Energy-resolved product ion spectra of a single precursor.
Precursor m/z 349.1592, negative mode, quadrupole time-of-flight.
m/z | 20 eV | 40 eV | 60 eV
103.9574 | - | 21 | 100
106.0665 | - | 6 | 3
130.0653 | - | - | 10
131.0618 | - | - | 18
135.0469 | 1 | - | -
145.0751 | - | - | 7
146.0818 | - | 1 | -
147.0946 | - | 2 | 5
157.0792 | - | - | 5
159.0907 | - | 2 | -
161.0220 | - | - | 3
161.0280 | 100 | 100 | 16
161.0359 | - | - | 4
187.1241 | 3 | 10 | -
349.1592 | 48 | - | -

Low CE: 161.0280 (C6H9O3S-) most intense. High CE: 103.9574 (C2O3S-) most intense.
Q: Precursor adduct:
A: [M-H]-
Q: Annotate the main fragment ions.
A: 187.1241 C12H15N2-; 161.0280 C6H9O3S-; 103.9574 C2O3S-
Q: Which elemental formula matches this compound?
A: C18H26N2O3S
Q: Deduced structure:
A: Cc1cccc2c1N(C1CC1)CCN2C(=O)CS(=O)(=O)CC(C)C
